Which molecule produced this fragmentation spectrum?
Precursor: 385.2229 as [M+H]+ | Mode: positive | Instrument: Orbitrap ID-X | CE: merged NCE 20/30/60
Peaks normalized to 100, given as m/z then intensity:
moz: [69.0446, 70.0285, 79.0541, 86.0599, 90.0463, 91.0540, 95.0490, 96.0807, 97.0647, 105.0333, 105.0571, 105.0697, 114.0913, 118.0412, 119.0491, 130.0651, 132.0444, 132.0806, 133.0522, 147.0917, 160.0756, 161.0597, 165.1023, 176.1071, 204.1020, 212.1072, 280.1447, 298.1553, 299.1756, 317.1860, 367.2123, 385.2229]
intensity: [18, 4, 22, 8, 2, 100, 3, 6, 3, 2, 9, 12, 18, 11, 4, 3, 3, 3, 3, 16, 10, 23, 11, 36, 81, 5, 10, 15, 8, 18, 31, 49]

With [M+H]+ as the ion type, we get M = 385.2229 - 1.0073 = 384.2156.
28 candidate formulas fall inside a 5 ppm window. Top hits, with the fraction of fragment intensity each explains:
C16H29ClN8O +0.9 ppm, 99%
C15H29N8O2P +1.3 ppm, 99%
C21H28N4O3 -1.3 ppm, 100%
The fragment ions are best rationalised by C21H28N4O3 (delta -1.3 ppm, RDBE 10).
Key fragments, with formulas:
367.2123 C21H27N4O2+, loss of water (H2O)
317.1860 C18H25N2O3+, loss of C3H4N2
204.1020 C12H14NO2+, loss of C9H15N3O
176.1071 C11H14NO+, loss of C10H15N3O2
161.0597 C10H9O2+, loss of C11H20N4O
114.0913 C6H12NO+, loss of C15H17N3O2
91.0540 C7H7+, loss of C14H22N4O3; benzyl/tropylium
79.0541 C6H7+, loss of C15H22N4O3
69.0446 C3H5N2+, loss of C18H24N2O3
Putative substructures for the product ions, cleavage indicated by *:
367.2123 *C1CC(Cn2cccn2)CC1NCc1ccc(C(=O)N2CCOCC2)cc1
317.1860 *CC1CC(O)C(NCc2ccc(C(=O)N3CCOCC3)cc2)C1
204.1020 *Cc1ccc(C(=O)N2CCOCC2)cc1
91.0540 *Cc1ccc(*)cc1
The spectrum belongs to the C21H28N4O3 compound n1cccn1CC1CC(O)C(NCc2ccc(C(=O)N3CCOCC3)cc2)C1.
